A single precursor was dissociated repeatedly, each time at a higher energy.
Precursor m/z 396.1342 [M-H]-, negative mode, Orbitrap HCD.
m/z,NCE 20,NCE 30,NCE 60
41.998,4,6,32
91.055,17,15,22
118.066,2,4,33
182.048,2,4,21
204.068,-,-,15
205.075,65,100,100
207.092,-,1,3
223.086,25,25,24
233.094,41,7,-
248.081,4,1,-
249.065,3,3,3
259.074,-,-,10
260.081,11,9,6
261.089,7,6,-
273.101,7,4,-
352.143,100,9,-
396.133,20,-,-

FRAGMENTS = 352.143 C23H18N3O-; 260.081 C16H10N3O-; 182.048 C11H6N2O-; 118.066 C8H8N-; 91.055 C7H7-; 41.998 CNO-
FORMULA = C24H19N3O3
SMILES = c1ccccc1CC(NC(=O)c1cc(-c2ccccn2)nc2ccccc12)C(=O)O
